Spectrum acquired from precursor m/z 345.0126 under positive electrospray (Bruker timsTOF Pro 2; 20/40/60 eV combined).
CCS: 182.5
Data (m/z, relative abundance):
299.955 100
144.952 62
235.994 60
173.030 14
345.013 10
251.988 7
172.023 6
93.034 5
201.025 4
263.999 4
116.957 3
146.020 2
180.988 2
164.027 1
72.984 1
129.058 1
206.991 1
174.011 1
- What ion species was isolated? [M+H]+
- Empirical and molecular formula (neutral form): C13H13ClN2O3S2
- Resolved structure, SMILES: CN(C)S(=O)(=O)c1ccc(NC(=O)c2cc(Cl)cs2)cc1
